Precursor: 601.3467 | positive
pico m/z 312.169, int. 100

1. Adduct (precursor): [2M+Na]+
2. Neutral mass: 289.1790
3. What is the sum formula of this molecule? C16H23N3O2
4. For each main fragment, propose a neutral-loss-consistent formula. 312.169 C16H23N3NaO2+
5. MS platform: Bruker timsTOF Pro 2
6. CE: 20 eV
7. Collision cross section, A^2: 251.3
